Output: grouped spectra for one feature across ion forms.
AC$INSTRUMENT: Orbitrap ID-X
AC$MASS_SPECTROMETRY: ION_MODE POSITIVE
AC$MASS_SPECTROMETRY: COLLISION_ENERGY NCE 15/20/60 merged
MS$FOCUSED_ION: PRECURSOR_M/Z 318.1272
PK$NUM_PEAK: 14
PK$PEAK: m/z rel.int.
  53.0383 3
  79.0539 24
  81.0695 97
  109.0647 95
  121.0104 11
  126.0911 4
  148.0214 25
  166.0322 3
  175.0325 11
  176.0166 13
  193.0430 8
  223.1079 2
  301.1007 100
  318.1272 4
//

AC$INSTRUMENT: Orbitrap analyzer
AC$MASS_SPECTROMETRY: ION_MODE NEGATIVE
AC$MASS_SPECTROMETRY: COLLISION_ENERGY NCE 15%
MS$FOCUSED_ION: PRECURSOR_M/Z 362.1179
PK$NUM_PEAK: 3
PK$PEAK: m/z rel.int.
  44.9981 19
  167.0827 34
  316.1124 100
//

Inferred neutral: 317.1199 from 318.1272 as [M+H]+, 317.1197 from 362.1179 as [M+HCOO]-
Which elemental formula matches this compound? C16H19N3O2S
List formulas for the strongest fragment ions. from the [M+H]+ precursor, 301.1007 C16H17N2O2S+, 148.0214 C8H6NS+, 109.0647 C7H9O+, 81.0695 C6H9+, 79.0539 C6H7+
Best-matching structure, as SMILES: NC(=O)C1CCCCC1NC(=O)Cc1nsc2ccccc12
